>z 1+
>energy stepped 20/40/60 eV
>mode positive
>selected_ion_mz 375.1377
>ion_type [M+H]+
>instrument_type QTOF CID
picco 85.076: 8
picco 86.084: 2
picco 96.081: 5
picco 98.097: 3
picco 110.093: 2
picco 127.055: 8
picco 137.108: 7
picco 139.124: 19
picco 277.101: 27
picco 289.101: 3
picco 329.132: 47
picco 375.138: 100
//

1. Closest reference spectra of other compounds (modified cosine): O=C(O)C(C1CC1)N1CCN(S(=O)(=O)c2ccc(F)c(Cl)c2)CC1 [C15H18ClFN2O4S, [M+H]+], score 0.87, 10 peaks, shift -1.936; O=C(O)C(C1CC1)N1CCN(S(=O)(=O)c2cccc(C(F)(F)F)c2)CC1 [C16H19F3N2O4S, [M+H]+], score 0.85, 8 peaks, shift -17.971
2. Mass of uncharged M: 374.1300
3. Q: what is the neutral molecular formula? C19H22N2O4S
4. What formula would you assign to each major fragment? 329.132 C18H21N2O2S+; 277.101 C14H17N2O2S+; 139.124 C8H15N2+
5. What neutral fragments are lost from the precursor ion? CH2O2 (formic acid (or H2O + CO)) to 329.132
6. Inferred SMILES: N1(C(C(=O)O)C2CC2)CCN(S(=O)(=O)c2ccc3ccccc3c2)CC1
